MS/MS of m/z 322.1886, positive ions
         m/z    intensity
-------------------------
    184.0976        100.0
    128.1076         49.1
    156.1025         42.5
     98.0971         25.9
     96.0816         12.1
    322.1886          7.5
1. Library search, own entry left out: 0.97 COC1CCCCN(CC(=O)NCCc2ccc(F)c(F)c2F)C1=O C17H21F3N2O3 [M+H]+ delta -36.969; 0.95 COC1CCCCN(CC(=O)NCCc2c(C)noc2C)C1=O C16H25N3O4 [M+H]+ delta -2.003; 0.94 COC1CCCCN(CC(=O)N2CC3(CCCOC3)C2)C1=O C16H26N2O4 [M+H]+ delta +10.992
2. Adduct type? [M+H]+
3. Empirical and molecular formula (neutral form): C15H23N5O3
4. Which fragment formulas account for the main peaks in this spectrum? 184.0976 C9H14NO3+; 156.1025 C8H14NO2+; 128.1076 C7H14NO+; 98.0971 C6H12N+; 96.0816 C6H10N+
5. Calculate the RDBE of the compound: 7
6. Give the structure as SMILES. COC1CCCCN(CC(=O)N2CCn3nc(C)nc3C2)C1=O
7. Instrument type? Bruker timsTOF Pro 2
8. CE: stepped 20/40/60 eV
9. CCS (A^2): 168.5
